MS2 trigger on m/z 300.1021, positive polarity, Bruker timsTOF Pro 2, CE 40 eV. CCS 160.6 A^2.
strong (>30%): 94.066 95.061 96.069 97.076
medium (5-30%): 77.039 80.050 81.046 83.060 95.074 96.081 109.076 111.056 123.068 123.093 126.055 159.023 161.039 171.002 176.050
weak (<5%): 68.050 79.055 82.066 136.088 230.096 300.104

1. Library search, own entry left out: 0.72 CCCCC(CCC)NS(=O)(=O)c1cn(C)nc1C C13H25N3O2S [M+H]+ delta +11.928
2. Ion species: [M+H]+
3. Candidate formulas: C10H22NO5PS (-2.7 ppm), C12H17N3O4S (+2.8 ppm), C17H14FNO3 (-3.2 ppm), C9H16ClF2N5O2 (-4.1 ppm), C7H15F2N7O2S (-9.3 ppm); 41 CHNOPSFCl formulas within 10 ppm
4. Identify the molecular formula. C12H17N3O4S
5. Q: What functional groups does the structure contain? carboxylic acid, sulfonamide, pyrrolidine, pyrazole
6. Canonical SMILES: Cc1cnn(C)c1S(=O)(=O)N1CC2(C)CC1(C(=O)O)C2
7. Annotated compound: 2-[(1,4-dimethyl-1H-pyrazol-5-yl)sulfonyl]-4-methyl-2-azabicyclo[2.1.1]hexane-1-carboxylic acid
